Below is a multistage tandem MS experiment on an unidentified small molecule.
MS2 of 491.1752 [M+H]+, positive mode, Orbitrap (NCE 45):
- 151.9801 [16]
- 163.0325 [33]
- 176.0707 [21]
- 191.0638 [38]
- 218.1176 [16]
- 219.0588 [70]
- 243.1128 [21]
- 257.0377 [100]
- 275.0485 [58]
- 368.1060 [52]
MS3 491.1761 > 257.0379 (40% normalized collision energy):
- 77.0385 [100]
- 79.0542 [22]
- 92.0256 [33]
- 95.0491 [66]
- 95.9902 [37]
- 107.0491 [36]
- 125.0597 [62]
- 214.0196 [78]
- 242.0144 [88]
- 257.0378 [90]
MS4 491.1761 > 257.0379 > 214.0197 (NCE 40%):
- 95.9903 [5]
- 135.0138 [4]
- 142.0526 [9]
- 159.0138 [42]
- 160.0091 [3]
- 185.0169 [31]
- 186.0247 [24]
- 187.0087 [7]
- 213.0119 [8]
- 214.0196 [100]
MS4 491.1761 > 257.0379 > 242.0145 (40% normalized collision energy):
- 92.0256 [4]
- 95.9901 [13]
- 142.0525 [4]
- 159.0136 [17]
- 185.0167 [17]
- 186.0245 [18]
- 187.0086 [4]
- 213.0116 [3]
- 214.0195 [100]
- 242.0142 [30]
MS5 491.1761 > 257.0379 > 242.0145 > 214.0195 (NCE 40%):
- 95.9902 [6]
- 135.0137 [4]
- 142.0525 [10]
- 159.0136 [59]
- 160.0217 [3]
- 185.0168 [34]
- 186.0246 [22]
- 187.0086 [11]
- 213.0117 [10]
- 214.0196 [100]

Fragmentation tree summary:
C26H27N4O4S+ -(C13H18N2O2)-> C13H9N2O2S+ -(C2H3O)-> C11H6N2OS+
C26H27N4O4S+ -(C13H18N2O2)-> C13H9N2O2S+ -(CH3)-> C12H6N2O2S+ -(CO)-> C11H6N2OS+
Q: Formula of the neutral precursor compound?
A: C26H26N4O4S
Q: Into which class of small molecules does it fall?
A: Organoheterocyclic compounds > Thienopyrimidines
Q: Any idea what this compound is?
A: N-(3-METHOXYPHENYL)-1-[3-(3-METHOXYPHENYL)-4-OXO-3H,4H-THIENO[3,2-D]PYRIMIDIN-2-YL]PIPERIDINE-3-CARBOXAMIDE
Q: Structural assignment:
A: C1(C(=O)Nc2cccc(OC)c2)CCCN(c2nc3ccsc3c(=O)n2-c2cccc(OC)c2)C1
